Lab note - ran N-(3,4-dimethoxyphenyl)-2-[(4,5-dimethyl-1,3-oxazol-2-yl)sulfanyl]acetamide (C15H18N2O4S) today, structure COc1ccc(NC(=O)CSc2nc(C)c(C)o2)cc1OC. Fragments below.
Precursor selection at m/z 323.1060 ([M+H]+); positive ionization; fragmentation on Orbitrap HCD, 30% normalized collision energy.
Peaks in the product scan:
                  m/z    Relative intensity                   ion
=================================================================
              305.096                     2          C15H17N2O3S+
              274.077                     3          C14H14N2O2S+
              194.081                     3            C10H12NO3+
              177.078                     6            C10H11NO2+
              170.027                   100             C7H8NO2S+
              163.062                     8              C9H9NO2+
              160.042                     3
              142.032                    37              C6H8NOS+
              128.016                     4              C5H6NOS+
               82.065                     9
